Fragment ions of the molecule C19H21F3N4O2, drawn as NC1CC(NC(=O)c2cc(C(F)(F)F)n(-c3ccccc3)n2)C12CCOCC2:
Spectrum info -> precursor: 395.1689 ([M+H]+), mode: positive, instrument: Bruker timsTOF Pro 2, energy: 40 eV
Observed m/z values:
strong (>30%): 239.0434 [C11H6F3N2O+]
medium (5-30%): 93.0700 [C7H9+] 95.0856 [C7H11+] 105.0701 [C8H9+] 123.0808 [C8H11O+]
weak (<5%): 77.0385 [C6H5+] 79.0542 [C6H7+] 91.0544 [C7H7+] 96.0806 [C6H10N+] 122.0967 [C8H12N+] 140.1071 [C8H14NO+] 256.0700 [C11H9F3N3O+]
